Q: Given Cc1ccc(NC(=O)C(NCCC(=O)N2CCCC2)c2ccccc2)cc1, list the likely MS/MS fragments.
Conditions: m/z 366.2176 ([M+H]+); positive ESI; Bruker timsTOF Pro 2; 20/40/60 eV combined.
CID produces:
{91.0552 ... 18 | 106.0661 ... 16 | 118.0660 ... 25 | 126.0923 ... 25 | 146.0610 ... 29 | 196.1130 ... 25 | 231.1505 ... 100 | 366.2184 ... 55}
Collision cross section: 198.8
